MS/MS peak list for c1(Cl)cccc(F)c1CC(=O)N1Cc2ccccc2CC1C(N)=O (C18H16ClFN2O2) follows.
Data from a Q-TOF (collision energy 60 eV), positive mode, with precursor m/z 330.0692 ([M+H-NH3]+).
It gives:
abundant (> 30 %)	130.066 [C9H8N+], 132.081 [C9H10N+], 143.006 [C7H5ClF+]
less abundant (5–30 %)	105.070 [C8H9+], 107.030 [C7H4F+], 115.055 [C9H7+], 117.058 [C8H7N+]
Ion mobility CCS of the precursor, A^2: 167.4
